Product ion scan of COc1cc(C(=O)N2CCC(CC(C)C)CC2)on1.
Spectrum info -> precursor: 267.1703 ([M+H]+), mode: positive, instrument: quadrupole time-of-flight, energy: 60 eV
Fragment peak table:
ms2 = {68.9977: 33, 70.0293: 80, 83.0010: 250, 83.0866: 32, 84.0812: 48, 96.0817: 25, 98.0242: 59, 98.0607: 44, 98.0971: 48, 108.0455: 29, 126.0193: 999, 167.1557: 53}
CCS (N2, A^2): 165.0
